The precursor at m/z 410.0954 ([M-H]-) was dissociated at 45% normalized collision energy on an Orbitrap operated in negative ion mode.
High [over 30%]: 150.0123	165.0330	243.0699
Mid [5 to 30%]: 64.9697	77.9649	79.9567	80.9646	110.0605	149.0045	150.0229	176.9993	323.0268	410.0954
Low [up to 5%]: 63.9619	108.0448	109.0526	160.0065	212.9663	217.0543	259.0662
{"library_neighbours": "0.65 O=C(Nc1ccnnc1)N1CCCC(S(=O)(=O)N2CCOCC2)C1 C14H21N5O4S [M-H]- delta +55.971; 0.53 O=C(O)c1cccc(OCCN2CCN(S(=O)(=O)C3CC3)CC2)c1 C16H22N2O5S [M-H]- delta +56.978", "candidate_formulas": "C15H23ClFN3O5S (-1.0 ppm), C16H21N5O4S2 (-2.0 ppm), C16H27ClNO5PS (-2.3 ppm), C16H18FN5O5S (+3.4 ppm); 105 CHNOPSFCl formulas within 5 ppm", "formula": "C16H21N5O4S2", "fragments": "323.0268 C12H11N4O3S2-; 150.0229 C4H8NO3S-; 110.0605 C6H8NO-", "groups": "amide, sulfonamide, benzene ring, piperidine, morpholine", "name": "N-(2,1,3-BENZOTHIADIAZOL-4-YL)-1-(MORPHOLINE-4-SULFONYL)PIPERIDINE-4-CARBOXAMIDE", "smiles": "O=C(Nc1cccc2nsnc12)C1CCN(S(=O)(=O)N2CCOCC2)CC1"}
